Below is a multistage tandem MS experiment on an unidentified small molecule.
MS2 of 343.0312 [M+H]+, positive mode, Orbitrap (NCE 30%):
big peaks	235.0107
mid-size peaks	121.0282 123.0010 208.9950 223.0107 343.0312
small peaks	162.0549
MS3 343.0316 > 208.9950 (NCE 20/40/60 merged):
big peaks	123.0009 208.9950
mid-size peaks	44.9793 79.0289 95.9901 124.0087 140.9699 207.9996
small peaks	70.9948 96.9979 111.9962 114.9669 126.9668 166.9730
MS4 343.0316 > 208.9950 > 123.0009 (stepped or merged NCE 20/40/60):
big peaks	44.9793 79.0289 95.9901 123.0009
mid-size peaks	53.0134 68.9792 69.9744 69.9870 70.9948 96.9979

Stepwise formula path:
C15H11N4O2S2+ -(C8H6O2)-> C7H5N4S2+
Question: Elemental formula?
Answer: C15H10N4O2S2
Question: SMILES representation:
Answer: c1csc(-c2nn3c(C4COc5ccccc5O4)nnc3s2)c1
